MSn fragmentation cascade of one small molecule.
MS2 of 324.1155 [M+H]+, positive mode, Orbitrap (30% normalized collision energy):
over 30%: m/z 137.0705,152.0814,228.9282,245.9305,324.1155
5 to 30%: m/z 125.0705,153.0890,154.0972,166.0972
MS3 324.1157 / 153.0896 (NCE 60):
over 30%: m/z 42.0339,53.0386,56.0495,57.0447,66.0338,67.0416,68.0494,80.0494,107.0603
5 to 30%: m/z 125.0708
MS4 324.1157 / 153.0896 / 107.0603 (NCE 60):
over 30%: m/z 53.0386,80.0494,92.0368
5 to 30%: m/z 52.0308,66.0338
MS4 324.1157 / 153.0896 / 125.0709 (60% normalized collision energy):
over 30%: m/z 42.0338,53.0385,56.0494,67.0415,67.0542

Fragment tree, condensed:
C15H16F2N3O3+, minus C8H5F2O2 gives C7H11N3O+, minus CH4NO gives C6H7N2+
C15H16F2N3O3+, minus C8H5F2O2 gives C7H11N3O+, minus CH2N gives C6H9N2O+
FORMULA	C15H15F2N3O3
SMILES	Cn1[nH]c(=O)c2c1CN(C(=O)COc1cc(F)cc(F)c1)CC2
